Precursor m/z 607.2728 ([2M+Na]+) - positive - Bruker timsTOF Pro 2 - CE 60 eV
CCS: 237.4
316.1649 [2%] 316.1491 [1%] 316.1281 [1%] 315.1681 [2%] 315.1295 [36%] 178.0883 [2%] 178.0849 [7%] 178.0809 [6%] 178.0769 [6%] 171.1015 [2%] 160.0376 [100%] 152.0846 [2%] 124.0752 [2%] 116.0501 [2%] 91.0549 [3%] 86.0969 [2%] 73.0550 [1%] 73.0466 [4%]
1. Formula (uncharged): C15H20N2O4
2. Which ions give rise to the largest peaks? 178.0849 C8H13NNaO2+, 160.0376 C7H7NNaO2+
3. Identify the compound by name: 3-[1-(6-methylpyridin-2-yl)-N-(oxan-4-yl)formamido]propanoic acid
4. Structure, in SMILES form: Cc1cccc(C(=O)N(CCC(=O)O)C2CCOCC2)n1
